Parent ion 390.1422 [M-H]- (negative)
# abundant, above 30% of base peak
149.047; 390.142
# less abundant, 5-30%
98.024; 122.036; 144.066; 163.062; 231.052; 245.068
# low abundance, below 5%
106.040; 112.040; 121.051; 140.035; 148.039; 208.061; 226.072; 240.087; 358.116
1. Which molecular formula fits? C17H21N5O6
2. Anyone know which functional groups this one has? ester, amide, alcohol, methoxy, pyridine, piperidine, imidazole
3. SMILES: COC(=O)C1CC(O)CN(C(=O)CCC(=O)Nc2ccc3[nH]c(=O)[nH]c3n2)C1
4. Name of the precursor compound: methyl 5-hydroxy-1-[3-({2-oxo-1H,2H,3H-imidazo[4,5-b]pyridin-5-yl}carbamoyl)propanoyl]piperidine-3-carboxylate
5. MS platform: Bruker timsTOF Pro 2
6. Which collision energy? 20/40/60 eV combined
7. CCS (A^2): 191.0
